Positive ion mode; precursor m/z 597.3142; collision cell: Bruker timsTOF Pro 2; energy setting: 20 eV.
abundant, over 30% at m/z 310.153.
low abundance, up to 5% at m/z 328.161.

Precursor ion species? [2M+Na]+
Composition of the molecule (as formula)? C16H21N3O2
Fragment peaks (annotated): 310.153 C16H21N3NaO2+
